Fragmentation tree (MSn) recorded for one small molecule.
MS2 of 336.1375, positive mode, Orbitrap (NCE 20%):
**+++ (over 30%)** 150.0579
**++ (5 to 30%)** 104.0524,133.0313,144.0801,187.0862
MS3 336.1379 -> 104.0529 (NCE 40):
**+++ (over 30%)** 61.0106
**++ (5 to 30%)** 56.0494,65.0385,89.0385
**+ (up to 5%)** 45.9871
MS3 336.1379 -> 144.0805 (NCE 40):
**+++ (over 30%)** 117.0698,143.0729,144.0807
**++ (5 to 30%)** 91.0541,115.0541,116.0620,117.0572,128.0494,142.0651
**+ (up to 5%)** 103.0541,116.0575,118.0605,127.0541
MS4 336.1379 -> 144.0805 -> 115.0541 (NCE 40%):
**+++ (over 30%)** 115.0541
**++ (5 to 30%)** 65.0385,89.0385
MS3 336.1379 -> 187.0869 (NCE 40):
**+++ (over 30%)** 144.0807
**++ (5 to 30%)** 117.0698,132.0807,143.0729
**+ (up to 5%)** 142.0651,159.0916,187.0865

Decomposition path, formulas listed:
C16H22N3O3S+ -(C12H12N2O3)-> C4H10NS+
C16H22N3O3S+ -(C6H12N2O3S)-> C10H10N+ -(CH3N)-> C9H7+
C16H22N3O3S+ -(C5H11NO2S)-> C11H11N2O+
Selected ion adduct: [M+H]+
Which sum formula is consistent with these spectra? C16H21N3O3S
Can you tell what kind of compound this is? Carboxylic acids and derivatives
Structure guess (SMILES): CSCCC(NC(=O)NCCc1c[nH]c2ccccc12)C(=O)O
